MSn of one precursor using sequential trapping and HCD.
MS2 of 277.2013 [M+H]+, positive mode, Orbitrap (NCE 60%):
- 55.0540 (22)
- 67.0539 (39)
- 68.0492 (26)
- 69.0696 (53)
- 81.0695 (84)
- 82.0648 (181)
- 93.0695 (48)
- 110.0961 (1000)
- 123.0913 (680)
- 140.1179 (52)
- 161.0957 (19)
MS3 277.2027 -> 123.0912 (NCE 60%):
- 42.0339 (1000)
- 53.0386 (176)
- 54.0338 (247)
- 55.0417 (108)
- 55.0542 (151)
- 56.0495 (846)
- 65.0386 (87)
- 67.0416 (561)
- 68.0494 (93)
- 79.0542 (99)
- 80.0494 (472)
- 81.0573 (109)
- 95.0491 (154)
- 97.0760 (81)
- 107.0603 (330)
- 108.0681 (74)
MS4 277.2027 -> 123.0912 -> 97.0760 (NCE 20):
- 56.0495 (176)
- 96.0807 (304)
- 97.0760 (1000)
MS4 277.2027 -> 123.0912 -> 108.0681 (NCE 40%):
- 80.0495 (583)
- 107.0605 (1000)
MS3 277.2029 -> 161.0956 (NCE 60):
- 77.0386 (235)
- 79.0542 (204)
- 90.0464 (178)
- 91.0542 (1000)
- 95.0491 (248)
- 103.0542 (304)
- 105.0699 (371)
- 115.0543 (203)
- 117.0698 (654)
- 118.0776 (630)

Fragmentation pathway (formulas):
C15H25N4O+ -(C8H14N2O)-> C7H11N2+ -(C2H2)-> C5H9N2+
C15H25N4O+ -(C8H14N2O)-> C7H11N2+ -(CH3)-> C6H8N2+
What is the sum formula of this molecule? C15H24N4O. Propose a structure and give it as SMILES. Cc1cc(CCNC(=O)C23CCCC2NCC3)nn1C. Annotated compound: rac-(3aR,6aS)-N-[2-(1,5-dimethyl-1H-pyrazol-3-yl)ethyl]-octahydrocyclopenta[b]pyrrole-3a-carboxamide.
